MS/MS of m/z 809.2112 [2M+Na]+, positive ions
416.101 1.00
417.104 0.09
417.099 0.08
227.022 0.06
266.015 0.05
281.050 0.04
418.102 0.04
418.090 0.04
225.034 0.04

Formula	C16H19N5O5S
Instrument	Bruker timsTOF Pro 2
Collision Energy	60 eV
Ccs	263.9
